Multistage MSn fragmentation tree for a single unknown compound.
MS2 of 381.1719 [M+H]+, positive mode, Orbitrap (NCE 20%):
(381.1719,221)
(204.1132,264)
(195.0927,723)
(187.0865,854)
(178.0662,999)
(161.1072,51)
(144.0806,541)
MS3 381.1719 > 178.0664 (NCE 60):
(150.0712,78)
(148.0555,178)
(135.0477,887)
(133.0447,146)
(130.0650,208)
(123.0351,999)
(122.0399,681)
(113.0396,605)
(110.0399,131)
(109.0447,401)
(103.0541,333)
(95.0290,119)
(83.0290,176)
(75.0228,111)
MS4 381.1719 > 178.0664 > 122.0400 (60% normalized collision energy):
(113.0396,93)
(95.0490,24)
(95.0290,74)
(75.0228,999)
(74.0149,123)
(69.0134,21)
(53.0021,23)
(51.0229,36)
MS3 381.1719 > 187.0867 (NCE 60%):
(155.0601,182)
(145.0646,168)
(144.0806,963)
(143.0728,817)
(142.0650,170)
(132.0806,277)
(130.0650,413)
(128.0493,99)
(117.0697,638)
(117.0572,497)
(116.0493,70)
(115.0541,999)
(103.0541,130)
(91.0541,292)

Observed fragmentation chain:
C21H22FN4O2+ -(C11H13N3O)-> C10H9FNO+ -(C3H4O)-> C7H5FN+
C21H22FN4O2+ -(C10H11FN2O)-> C11H11N2O+
Which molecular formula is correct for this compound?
C21H21FN4O2
Deduced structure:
O=C(NCCc1c[nH]c2ccccc12)NC1CC(=O)N(c2ccc(F)cc2)C1
